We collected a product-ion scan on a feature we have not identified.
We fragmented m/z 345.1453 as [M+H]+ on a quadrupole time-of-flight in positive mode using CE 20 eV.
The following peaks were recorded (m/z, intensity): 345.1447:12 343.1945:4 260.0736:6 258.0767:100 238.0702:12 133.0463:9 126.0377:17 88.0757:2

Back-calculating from [M+H]+, 345.1453 - 1.0073 yields a neutral mass of 344.1380 Da.
Elemental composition C16H22F2N2O2S (+3.0 ppm, RDBE 6), picked from 69 formulas within 10 ppm.
Fragment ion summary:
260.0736 C14H14NO2S+, loss of C2H9F2N
258.0767 C12H14F2NOS+, loss of morpholine (C4H9NO)
133.0463 C6H7F2O+, loss of C10H16N2OS
126.0377 C6H8NS+, loss of C10H15F2NO2
Bond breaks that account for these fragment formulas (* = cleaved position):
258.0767 *C(CNC(=O)C1CC1(C)C(F)F)c1cccs1
133.0463 *C(=O)C1CC1(C)C(F)F
126.0377 *NCC(*)c1cccs1
Solution: 2-(difluoromethyl)-2-methyl-N-[2-(morpholin-4-yl)-2-(thiophen-2-yl)ethyl]cyclopropane-1-carboxamide (C16H22F2N2O2S), SMILES CC1(C(F)F)CC1C(=O)NCC(c1cccs1)N1CCOCC1.
